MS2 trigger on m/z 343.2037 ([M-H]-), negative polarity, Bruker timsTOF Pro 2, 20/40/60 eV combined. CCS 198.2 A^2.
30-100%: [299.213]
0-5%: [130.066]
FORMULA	C20H28N2O3
FRAGMENTS	299.213 C19H27N2O-, 130.066 C9H8N-
NAME	2-{3-[cyclohexyl(methyl)amino]propanoyl}-1,2,3,4-tetrahydroisoquinoline-4-carboxylic acid
SMILES	CN(CCC(=O)N1Cc2ccccc2C(C(=O)O)C1)C1CCCCC1
